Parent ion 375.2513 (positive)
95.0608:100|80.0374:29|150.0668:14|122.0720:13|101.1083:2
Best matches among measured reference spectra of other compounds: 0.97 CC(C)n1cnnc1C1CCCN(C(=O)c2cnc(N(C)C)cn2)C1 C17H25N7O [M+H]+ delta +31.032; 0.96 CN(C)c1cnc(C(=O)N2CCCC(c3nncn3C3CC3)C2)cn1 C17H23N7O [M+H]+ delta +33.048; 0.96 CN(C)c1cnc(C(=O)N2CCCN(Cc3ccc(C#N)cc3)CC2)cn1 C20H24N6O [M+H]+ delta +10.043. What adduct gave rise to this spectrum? [M+H]+. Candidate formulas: C14H33F3N6S (+0.2 ppm), C16H31FN6O3 (-0.4 ppm), C21H33F3O2 (+2.0 ppm), C19H30N6O2 (+2.7 ppm), C23H34O4 (-4.5 ppm); 31 CHNOPSFCl formulas within 10 ppm. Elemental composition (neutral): C19H30N6O2. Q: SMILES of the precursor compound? CN1CCN(C(=O)CC2CCN(C(=O)c3cnc(N(C)C)cn3)CC2)CC1. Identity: 2-{1-[5-(dimethylamino)pyrazine-2-carbonyl]piperidin-4-yl}-1-(4-methylpiperazin-1-yl)ethan-1-one. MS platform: Bruker timsTOF Pro 2. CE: 60 eV. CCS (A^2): 188.6.
